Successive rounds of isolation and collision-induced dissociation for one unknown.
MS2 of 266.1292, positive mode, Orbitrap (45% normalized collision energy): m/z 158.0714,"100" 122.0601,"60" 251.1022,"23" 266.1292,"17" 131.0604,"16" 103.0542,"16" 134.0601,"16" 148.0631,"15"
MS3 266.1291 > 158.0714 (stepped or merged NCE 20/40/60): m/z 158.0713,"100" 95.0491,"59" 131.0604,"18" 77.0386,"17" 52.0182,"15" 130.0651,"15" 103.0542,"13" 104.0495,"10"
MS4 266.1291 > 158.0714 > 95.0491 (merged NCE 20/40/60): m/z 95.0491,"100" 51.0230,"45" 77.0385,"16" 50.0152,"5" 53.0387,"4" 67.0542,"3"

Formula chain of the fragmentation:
C16H16N3O+ -(C7H8O)-> C9H8N3+
How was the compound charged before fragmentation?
[M+H]+
Predicted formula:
C16H15N3O
Annotated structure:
COc1ccc(Nc2ccn(-c3ccccc3)n2)cc1
